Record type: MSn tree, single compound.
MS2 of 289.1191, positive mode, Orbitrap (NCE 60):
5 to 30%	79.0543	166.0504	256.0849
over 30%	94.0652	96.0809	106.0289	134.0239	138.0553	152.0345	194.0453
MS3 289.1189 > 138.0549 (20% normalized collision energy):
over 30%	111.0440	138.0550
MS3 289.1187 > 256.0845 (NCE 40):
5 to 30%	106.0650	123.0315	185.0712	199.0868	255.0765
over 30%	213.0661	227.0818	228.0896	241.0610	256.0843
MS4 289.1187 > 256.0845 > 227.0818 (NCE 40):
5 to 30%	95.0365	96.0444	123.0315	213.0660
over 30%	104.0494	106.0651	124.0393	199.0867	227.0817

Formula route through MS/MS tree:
C15H17N2O4+ -(C8H9NO2)-> C7H8NO2+
C15H17N2O4+ -(CH5O)-> C14H12N2O3+ -(CHO)-> C13H11N2O2+
PRECURSOR_TYPE: [M+H]+
Predicted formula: C15H16N2O4
Translate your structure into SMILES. CC=C1CC2C(=O)Nc3cc(O)c(OC)cc3C(=O)N2C1
Proper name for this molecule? Oxotomaymycin
